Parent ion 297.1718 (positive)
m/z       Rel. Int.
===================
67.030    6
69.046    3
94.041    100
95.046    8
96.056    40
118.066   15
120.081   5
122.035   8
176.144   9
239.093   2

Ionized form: [M+H]+
Monoisotopic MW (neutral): 296.1637
What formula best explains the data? C17H20N4O
Rings/DBs: 10
2D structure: c1(N)nccnc1C(=O)N1CC(C(C)(C)C)c2ccccc21
Instrument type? Bruker timsTOF Pro 2
Which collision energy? 40 eV
Collision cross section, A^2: 176.1
